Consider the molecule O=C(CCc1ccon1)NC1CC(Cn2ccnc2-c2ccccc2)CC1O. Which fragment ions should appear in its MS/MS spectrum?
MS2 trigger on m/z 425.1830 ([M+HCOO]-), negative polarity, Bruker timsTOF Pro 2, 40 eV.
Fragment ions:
strong (>30%): 143.061
medium (5-30%): 68.014 78.035 96.045 139.051 310.155
weak (<5%): 379.175
CCS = 202.4
